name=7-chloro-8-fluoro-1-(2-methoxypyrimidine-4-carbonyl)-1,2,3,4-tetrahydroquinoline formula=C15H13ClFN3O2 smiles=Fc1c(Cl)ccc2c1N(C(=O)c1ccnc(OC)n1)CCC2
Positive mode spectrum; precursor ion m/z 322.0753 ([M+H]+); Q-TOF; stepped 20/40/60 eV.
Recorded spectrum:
322.0763 / 1.00 (C15H14ClFN3O2+); 294.0811 / 0.08 (C14H14ClFN3O+); 286.0993 / 0.04 (C15H13FN3O2+); 185.0405 / 0.03; 184.0334 / 0.06 (C9H8ClFN+); 183.9970 / 0.06 (C8H4ClFNO+); 180.0021 / 0.04 (C9H4ClFN+); 149.0640 / 0.04 (C9H8FN+); 148.0566 / 0.03 (C9H7FN+); 137.0352 / 0.04 (C6H5N2O2+); 111.0559 / 0.08; 109.0404 / 0.46; 95.0248 / 0.04; 82.0536 / 0.05 (C4H6N2+); 82.0297 / 0.04; 81.0458 / 0.06
